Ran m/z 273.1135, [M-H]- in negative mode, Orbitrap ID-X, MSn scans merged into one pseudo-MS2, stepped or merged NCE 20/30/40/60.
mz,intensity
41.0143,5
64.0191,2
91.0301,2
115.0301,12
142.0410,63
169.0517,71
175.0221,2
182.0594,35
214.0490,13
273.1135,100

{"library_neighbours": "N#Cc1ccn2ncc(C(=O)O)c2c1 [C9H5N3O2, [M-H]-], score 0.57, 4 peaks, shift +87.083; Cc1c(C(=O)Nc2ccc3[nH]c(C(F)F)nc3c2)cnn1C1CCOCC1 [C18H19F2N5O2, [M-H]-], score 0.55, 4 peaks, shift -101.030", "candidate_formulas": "C7H20FN4O4P (+0.6 ppm), C11H21F3O2S (-2.4 ppm), C17H14N4 (-3.9 ppm); 12 CHNOPSFCl formulas within 5 ppm", "formula": "C17H14N4", "fragments": "182.0594 C10H6N4-; 169.0517 C9H5N4-; 142.0410 C8H4N3-", "smiles": "N#Cc1ccc2ncnc(NCCc3ccccc3)c2c1", "name": "Senexin A"}
